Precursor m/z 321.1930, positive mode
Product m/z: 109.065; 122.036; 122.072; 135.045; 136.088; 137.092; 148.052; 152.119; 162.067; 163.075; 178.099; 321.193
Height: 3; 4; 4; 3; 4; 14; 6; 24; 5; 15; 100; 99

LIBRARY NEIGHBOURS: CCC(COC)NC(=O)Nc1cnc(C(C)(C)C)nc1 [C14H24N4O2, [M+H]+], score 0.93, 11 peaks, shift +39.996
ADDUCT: [M+H]+
CANDIDATE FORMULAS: C16H24N4O3 (+2.8 ppm), C11H25ClN8O (+5.4 ppm), C16H24F4N2 (-5.7 ppm), C11H22F2N8O (-8.6 ppm); 19 CHNOPSFCl formulas within 10 ppm
FORMULA: C16H24N4O3
RDBE: 7
NAME: 4-{[(2-tert-butylpyrimidin-5-yl)carbamoyl]amino}cyclohexane-1-carboxylic acid
SMILES: CC(C)(C)c1ncc(NC(=O)NC2CCC(C(=O)O)CC2)cn1
INSTRUMENT: Bruker timsTOF Pro 2
COLLISION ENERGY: 20/40/60 eV combined
CCS: 191.9
